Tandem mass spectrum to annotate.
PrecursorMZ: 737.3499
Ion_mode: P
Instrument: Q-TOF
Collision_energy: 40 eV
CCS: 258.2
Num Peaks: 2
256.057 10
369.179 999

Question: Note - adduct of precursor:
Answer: [2M+H]+
Question: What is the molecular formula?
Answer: C19H23F3N2O2
Question: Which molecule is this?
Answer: 1-[3-(3,3-dimethylpiperidine-1-carbonyl)-5-(trifluoromethyl)phenyl]pyrrolidin-2-one
Question: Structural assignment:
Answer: CC1(C)CCCN(C(=O)c2cc(N3CCCC3=O)cc(C(F)(F)F)c2)C1
